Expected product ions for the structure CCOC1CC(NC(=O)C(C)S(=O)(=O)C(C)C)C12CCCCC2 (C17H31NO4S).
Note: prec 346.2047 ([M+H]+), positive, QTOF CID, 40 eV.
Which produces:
67.0548 14 C5H7+
77.0391 24 C6H5+
79.0545 89 C6H7+
91.0551 10 C7H7+
93.0703 100 C7H9+
95.0870 9 C7H11+
121.1017 79 C9H13+
138.1278 19 C9H16N+
CCS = 180.7
